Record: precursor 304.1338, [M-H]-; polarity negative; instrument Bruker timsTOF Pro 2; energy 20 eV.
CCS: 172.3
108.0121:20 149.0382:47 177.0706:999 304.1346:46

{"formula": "C12H23N3O4S", "precursor_ion": "C12H22N3O4S-", "fragments": "177.0706 C6H13N2O2S-, 149.0382 C4H9N2O2S-", "groups": "sulfonamide; urea; piperazine", "name": "4-(ethanesulfonyl)-N-(oxan-4-yl)piperazine-1-carboxamide", "smiles": "CCS(=O)(=O)N1CCN(C(=O)NC2CCOCC2)CC1"}
